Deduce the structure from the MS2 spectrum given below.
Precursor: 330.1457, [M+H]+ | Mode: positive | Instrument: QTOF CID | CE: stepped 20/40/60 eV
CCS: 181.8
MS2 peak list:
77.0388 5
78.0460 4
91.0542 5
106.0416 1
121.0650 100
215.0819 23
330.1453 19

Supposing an [M+H]+ ion, M works out to 330.1457 - 1.0073 = 329.1384 Da.
Candidates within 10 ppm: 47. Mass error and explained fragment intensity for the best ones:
C10H19N9O2S +0.6 ppm, 100%
C15H24NO5P -2.4 ppm, 100%
C17H19N3O4 +2.6 ppm, 100%
C16H24ClNO4 -2.9 ppm, 100%
C15H24FN3S2 -3.5 ppm, 100%
Coverage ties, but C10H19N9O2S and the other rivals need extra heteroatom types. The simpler C17H19N3O4 is right (+2.6 ppm; RDBE 10).
Fragment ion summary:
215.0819 C12H11N2O2+, loss of C5H9NO2
121.0650 C8H9O+, loss of C9H11N3O3; methoxybenzyl
91.0542 C7H7+, loss of C10H13N3O4; benzyl/tropylium
78.0460 C6H6+, loss of C11H14N3O4
77.0388 C6H5+, loss of C11H15N3O4; phenyl
Fragments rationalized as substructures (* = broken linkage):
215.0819 *C(=O)c1cnn(Cc2ccc(OC)cc2)c1
121.0650 *Cc1ccc(OC)cc1
91.0542 *Cc1ccc(*)cc1
78.0460 *c1ccc(*)cc1
The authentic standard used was 1-{1-[(4-methoxyphenyl)methyl]-1H-pyrazole-4-carbonyl}pyrrolidine-3-carboxylic acid, C17H19N3O4, SMILES c1nn(Cc2ccc(OC)cc2)cc1C(=O)N1CCC(C(=O)O)C1.
